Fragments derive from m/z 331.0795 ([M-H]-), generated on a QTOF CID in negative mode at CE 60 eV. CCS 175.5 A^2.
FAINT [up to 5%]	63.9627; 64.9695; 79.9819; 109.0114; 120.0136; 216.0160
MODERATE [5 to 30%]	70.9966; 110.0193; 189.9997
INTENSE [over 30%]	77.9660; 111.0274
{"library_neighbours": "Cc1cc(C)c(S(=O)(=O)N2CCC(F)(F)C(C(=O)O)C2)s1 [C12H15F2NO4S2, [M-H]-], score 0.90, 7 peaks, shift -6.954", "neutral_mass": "332.0864", "candidate_formulas": "C13H20N2O4S2 (+1.0 ppm), C8H15F3N6O3S (-3.2 ppm), C8H12F4N6O4 (+3.5 ppm), C12H25ClO4S2 (-4.5 ppm); 88 CHNOPSFCl formulas within 10 ppm", "formula": "C13H20N2O4S2", "fragments": "189.9997 C6H8NO2S2-, 111.0274 C6H7S-, 110.0193 C6H6S-, 79.9819 H2NO2S-, 77.9660 NO2S-, 63.9627 O2S-", "name": "2-[4-(3,5-dimethylthiophene-2-sulfonamido)piperidin-1-yl]acetic acid", "smiles": "c1c(C)sc(S(=O)(=O)NC2CCN(CC(=O)O)CC2)c1C"}
